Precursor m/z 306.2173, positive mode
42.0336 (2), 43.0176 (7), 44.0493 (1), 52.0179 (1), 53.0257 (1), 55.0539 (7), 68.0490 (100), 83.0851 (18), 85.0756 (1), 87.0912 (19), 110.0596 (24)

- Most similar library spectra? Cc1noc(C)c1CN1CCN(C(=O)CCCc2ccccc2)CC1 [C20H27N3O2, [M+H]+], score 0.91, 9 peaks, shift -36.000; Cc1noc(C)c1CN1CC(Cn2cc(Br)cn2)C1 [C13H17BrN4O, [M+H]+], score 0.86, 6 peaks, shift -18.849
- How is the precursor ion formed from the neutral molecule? [M+H]+
- Which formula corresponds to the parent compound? C17H27N3O2
- Top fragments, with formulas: 110.0596 C6H8NO+, 87.0912 C4H11N2+, 83.0851 C6H11+, 68.0490 C4H6N+, 43.0176 C2H3O+
- Groups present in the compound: amide; tertiary amine; piperazine
- Canonical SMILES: Cc1noc(C)c1CN1CCN(C(=O)C2CCCCC2)CC1
- Instrument: Orbitrap ID-X
- Which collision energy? 60% (normalized)
